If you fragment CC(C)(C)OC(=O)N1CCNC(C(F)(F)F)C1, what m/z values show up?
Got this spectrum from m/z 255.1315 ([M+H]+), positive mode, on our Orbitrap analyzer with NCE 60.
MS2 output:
41.0383 24 = C3H5+ / 42.0337 29 = C2H4N+ / 44.0493 620 = C2H6N+ / 56.0492 30 = C3H6N+ / 57.0696 247 = C4H9+ / 58.0649 21 = C3H8N+ / 84.0678 21 = C4H8N2+ / 84.0804 30 = C5H10N+ / 92.0303 59 = C3H4F2N+ / 98.0961 40 = C6H12N+ / 106.0459 126 = C4H6F2N+ / 112.0366 428 = C3H5F3N+ / 112.1118 62 = C7H14N+ / 126.0522 72 = C4H7F3N+ / 138.0524 119 = C5H7F3N+ / 153.0633 29 = C5H8F3N2+ / 155.0788 999 = C5H10F3N2+
